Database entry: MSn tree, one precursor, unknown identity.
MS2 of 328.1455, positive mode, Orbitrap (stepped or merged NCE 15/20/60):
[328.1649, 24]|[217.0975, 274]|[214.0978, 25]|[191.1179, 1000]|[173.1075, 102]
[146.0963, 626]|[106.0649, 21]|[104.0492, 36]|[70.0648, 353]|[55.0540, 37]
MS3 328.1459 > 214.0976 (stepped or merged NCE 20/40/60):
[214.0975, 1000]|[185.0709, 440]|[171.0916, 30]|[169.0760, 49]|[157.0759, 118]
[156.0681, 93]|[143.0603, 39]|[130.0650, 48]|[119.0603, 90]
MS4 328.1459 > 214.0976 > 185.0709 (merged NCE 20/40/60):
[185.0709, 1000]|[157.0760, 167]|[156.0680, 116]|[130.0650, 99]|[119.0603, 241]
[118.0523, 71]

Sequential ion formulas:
C18H19FN3O2+ -(C6H7FO)-> C12H12N3O+ -(CH3N)-> C11H9N2O+
Adduct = [M+H]+
Formula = C18H18FN3O2
Smiles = O=C(Nc1cccc(F)c1)NC1CCCN(c2ccccc2)C1=O
